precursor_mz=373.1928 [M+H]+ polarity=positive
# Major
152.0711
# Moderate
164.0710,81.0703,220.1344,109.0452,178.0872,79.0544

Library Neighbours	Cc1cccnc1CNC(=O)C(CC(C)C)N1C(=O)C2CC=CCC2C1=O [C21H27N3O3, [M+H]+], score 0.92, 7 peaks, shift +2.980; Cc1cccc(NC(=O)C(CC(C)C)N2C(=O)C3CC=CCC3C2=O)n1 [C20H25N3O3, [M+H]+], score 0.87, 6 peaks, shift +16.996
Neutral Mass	372.1849
Candidate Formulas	C21H25FN2O3 (+1.6 ppm), C17H24N8S (+2.8 ppm), C16H34ClFN2S2 (+5.2 ppm), C18H27ClF2N4 (-10.0 ppm); 71 CHNOPSFCl formulas within 10 ppm
Formula	C21H25FN2O3
Smiles	CC(C)CC(C(=O)NCc1ccccc1F)N1C(=O)C2CC=CCC2C1=O
Instrument	Bruker timsTOF Pro 2
Collision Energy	40 eV
Ccs	187.7
